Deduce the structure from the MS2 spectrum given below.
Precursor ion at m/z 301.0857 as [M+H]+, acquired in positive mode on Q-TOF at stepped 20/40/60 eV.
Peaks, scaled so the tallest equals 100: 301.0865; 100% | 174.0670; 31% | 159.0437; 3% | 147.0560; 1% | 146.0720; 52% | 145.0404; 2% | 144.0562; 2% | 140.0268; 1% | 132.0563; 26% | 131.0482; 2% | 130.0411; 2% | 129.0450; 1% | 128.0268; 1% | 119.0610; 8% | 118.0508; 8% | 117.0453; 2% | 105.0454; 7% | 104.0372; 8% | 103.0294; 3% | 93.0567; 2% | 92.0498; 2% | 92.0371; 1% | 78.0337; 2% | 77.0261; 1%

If [M+H]+ is correct, the neutral compound is 301.0857 - 1.0073 = 300.0784 Da.
Formula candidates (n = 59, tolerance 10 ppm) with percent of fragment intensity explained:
C10H10F2N6O3 +0.6 ppm, 100%
C15H13ClN4O +2.1 ppm, 100%
C14H13N4O2P +2.7 ppm, 100%
C13H12N6OS -3.0 ppm, 100%
In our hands C15H13ClN4O and C10H10F2N6O3 covered the product ions equally; we went with C15H13ClN4O (+2.1 ppm, RDBE 11).
The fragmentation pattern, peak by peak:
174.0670 C9H8N3O+, loss of C6H6ClN
146.0720 C8H8N3+, loss of C7H6ClNO
132.0563 C7H6N3+, loss of C8H8ClNO
118.0508 C7H6N2+, loss of C8H8ClN2O
104.0372 C6H4N2+, loss of C9H10ClN2O
Substructure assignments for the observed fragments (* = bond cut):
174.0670 *C(=O)CN(C)c1ccc(C#N)nc1
146.0720 *CN(C)c1ccc(C#N)nc1
132.0563 *N(C)c1ccc(C#N)nc1
118.0508 *CN(C)c1ccc(*)nc1
Conclusion: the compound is CN(CC(=O)Nc1cccc(Cl)c1)c1ccc(C#N)nc1, formula C15H13ClN4O.
